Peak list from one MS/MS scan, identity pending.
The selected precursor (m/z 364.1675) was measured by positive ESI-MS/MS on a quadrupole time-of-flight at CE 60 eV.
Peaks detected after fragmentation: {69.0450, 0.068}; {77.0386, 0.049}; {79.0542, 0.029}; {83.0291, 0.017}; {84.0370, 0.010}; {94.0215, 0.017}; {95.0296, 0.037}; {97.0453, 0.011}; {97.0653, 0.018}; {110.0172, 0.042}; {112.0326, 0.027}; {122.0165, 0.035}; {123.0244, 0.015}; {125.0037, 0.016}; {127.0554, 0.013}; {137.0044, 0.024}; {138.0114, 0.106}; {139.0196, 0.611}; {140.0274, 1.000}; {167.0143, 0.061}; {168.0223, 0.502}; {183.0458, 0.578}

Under [M+H]+, neutral M equals 364.1675 - 1.0073 = 363.1602 Da.
Elemental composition C18H22FN3O4 (+2.2 ppm, RDBE 9), picked from 66 formulas within 10 ppm.
Diagnostic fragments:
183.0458 C9H8FO3+, loss of C9H15N3O
167.0143 C8H4FO3+, loss of C10H19N3O
139.0196 C7H4FO2+, loss of C11H19N3O2
77.0386 C6H5+, loss of C12H18FN3O4; phenyl
69.0450 C3H5N2+, loss of C15H18FNO4
Substructure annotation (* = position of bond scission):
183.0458 *C(=O)c1c(F)ccc(OC)c1OC
69.0450 *n1ccnc1
What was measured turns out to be COc1ccc(F)c(C(=O)NC2CC(Cn3ccnc3)CC2O)c1OC, i.e. C18H22FN3O4.
